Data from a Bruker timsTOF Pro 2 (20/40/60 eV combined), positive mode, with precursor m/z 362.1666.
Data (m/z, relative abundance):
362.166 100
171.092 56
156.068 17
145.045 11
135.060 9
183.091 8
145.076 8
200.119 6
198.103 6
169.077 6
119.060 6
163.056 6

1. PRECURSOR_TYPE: [M+H]+
2. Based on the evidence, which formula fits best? C22H20FN3O
3. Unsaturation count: 14
4. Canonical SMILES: O=C(C1CC1c1ccccc1F)N1CC=C(c2c[nH]c3ncccc23)CC1
5. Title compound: 1-[2-(2-fluorophenyl)cyclopropanecarbonyl]-4-{1H-pyrrolo[2,3-b]pyridin-3-yl}-1,2,3,6-tetrahydropyridine
